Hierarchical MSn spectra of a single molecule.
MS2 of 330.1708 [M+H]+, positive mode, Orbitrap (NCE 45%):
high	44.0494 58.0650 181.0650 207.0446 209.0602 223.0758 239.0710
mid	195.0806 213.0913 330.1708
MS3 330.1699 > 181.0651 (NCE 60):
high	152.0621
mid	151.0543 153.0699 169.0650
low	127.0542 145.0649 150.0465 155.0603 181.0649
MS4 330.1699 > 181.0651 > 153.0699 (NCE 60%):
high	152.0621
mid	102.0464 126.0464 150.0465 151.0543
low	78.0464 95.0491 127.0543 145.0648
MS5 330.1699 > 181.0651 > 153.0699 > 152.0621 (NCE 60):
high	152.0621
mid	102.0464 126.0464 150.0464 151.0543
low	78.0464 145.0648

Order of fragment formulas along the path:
C19H24NO4+ -(C6H15NO3)-> C13H9O+ -(CO)-> C12H9+ -(H)-> C12H8+
Question: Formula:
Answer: C19H23NO4
Question: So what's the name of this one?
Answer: Sinomenine
Question: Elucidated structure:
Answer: COC1=CC2C3Cc4ccc(OC)c(O)c4C2(CCN3C)CC1=O
